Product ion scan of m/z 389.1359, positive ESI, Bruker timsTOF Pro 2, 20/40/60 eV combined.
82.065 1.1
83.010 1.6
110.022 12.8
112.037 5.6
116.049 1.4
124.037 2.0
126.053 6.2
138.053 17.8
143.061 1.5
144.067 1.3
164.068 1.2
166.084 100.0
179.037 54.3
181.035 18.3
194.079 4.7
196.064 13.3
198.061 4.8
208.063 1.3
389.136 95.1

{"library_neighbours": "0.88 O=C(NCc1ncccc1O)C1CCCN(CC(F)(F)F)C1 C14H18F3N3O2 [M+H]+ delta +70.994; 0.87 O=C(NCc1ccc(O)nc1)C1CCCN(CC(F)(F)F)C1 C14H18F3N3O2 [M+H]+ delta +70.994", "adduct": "[M+H]+", "candidate_formulas": "C17H20ClF3N4O (+2.2 ppm), C19H20F4O4 (-3.0 ppm), C11H21F5N2O7 (+4.5 ppm), C14H27Cl2FN4OS (+5.0 ppm); 146 CHNOPSFCl formulas within 10 ppm", "formula": "C17H20ClF3N4O", "fragments": "196.064 C9H11ClN3+; 194.079 C8H11F3NO+; 179.037 C9H8ClN2+; 166.084 C7H11F3N+; 138.053 C5H7F3N+; 126.053 C4H7F3N+; 112.037 C3H5F3N+; 110.022 C3H3F3N+", "smiles": "Cn1c(CNC(=O)C2CCCN(CC(F)(F)F)C2)nc2cccc(Cl)c21"}
